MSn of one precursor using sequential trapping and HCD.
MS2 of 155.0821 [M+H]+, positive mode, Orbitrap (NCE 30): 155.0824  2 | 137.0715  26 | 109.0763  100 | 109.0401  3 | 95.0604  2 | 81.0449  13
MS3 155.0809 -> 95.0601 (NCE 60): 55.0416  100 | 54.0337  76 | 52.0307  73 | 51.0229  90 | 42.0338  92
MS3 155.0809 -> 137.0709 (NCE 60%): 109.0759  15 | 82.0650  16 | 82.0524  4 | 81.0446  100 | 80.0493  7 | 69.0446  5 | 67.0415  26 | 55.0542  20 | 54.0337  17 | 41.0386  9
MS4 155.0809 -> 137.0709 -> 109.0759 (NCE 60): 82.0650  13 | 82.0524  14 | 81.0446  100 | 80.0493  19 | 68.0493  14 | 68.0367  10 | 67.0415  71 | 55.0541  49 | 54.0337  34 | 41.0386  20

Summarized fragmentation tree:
C7H11N2O2+ -(C2H4O2)-> C5H7N2+
C7H11N2O2+ -(H2O)-> C7H9N2O+ -(CO)-> C6H9N2+
Question: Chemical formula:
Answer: C7H10N2O2
Question: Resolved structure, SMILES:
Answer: CC(Cc1cnc[nH]1)C(=O)O
